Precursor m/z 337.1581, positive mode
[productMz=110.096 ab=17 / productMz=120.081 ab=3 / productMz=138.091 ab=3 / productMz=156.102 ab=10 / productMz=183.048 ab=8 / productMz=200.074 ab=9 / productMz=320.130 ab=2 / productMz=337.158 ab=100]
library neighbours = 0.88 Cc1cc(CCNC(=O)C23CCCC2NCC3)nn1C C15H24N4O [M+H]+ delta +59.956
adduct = [M+H]+
neutral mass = 336.1508
formula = C17H24N2O3S
fragments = 200.074 C9H14NO2S+; 183.048 C9H11O2S+; 110.096 C7H12N+
smiles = CS(=O)(=O)c1ccccc1CCNC(=O)C12CCCC1NCC2
instrument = Orbitrap ID-X
collision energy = NCE 20%
